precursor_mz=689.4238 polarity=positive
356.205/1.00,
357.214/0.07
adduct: [2M+Na]+
formula: C17H27N5O2
rdbe: 7
instrument: Bruker timsTOF Pro 2
collision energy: 40 eV
ccs: 266.4
